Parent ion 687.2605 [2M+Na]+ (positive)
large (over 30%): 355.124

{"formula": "C15H19F3N2O3", "rdbe": "6", "instrument": "Bruker timsTOF Pro 2", "collision_energy": "60 eV", "ccs": "244.4"}
